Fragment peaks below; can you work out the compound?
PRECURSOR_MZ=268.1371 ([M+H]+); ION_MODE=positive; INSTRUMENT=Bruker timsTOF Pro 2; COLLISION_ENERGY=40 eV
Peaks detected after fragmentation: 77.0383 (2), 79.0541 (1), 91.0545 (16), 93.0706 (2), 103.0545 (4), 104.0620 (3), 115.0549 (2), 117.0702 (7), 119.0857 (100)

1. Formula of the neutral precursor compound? C14H21NO2S
2. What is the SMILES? Cc1ccc(C)c(CN(C)C2CCS(=O)(=O)C2)c1
3. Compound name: 3-{[(2,5-dimethylphenyl)methyl](methyl)amino}-1lambda6-thiolane-1,1-dione
